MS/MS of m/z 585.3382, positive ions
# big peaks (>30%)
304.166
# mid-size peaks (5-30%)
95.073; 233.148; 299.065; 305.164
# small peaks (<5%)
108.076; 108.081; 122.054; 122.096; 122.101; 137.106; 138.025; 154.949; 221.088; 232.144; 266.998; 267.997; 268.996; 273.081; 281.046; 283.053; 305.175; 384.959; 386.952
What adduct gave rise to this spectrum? [2M+Na]+. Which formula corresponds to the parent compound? C14H23N3O3. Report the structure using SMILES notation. C(=O)(O)CC(C)CNC(=O)C(C)c1c(C)nn(C)c1C. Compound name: 3-methyl-4-[2-(1,3,5-trimethyl-1H-pyrazol-4-yl)propanamido]butanoic acid. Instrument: Bruker timsTOF Pro 2. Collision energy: 60 eV. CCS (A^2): 230.1.
